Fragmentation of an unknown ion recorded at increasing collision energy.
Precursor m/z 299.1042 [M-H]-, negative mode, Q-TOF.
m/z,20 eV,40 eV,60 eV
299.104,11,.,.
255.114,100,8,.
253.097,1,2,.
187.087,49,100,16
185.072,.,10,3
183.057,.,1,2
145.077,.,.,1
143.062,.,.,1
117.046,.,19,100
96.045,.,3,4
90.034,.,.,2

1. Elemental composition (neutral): C16H16N2O4
2. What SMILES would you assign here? Cc1nc(-c2cccc(NC(=O)C3(C(=O)O)CC3)c2)oc1C
